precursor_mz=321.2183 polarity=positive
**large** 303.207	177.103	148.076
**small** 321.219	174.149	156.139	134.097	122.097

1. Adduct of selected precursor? [M+H]+
2. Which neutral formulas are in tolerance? C18H28N2O3 (+3.2 ppm), C18H28F4 (-5.3 ppm), C11H25FN8O2 (+8.0 ppm), C13H26F2N6O (-8.1 ppm); 15 CHNOPSFCl formulas within 10 ppm
3. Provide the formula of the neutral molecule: C18H28N2O3
4. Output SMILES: CC(C)(CNC(=O)c1cc2c([nH]1)CCCC2)C1(O)CCOCC1
5. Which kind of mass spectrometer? Bruker timsTOF Pro 2
6. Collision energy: 20 eV
7. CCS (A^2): 181.7
